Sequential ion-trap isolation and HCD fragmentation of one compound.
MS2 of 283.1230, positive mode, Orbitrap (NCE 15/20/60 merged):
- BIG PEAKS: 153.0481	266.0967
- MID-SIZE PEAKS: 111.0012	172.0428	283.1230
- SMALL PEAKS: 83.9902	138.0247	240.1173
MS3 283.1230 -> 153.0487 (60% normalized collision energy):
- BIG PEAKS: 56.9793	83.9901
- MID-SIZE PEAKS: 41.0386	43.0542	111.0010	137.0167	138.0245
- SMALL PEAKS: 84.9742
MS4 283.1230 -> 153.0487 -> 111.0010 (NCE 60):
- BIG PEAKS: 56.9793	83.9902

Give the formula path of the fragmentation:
C12H19N4O2S+ -(C5H10N2O2)-> C7H9N2S+ -(C3H6)-> C4H3N2S+
What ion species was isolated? [M+H]+. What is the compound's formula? C12H18N4O2S. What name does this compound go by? N-(1-carbamoylpyrrolidin-3-yl)-2-(propan-2-yl)-1,3-thiazole-4-carboxamide. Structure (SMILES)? s1cc(C(=O)NC2CCN(C(N)=O)C2)nc1C(C)C.
